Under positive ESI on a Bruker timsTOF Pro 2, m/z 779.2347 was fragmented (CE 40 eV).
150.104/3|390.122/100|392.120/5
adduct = [2M+H]+
formula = C15H18F3N5O2S
groups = aniline nitrogen; sulfonamide; benzene ring; trifluoromethyl
smiles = C(Nc1ccc(S(N)(=O)=O)cc1C(F)(F)F)c1nnc2n1CCCCC2
